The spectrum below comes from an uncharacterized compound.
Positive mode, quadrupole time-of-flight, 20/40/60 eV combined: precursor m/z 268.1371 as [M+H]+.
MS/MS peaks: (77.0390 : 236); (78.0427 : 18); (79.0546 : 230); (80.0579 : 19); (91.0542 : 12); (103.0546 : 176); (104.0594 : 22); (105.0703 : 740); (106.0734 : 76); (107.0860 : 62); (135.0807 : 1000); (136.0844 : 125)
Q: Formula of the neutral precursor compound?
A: C14H21NO2S
Q: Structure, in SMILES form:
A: CC(C)NC(=O)CSCc1cc(C)ccc1OC
Q: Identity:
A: 2-{[(2-methoxy-5-methylphenyl)methyl]sulfanyl}-N-(propan-2-yl)acetamide
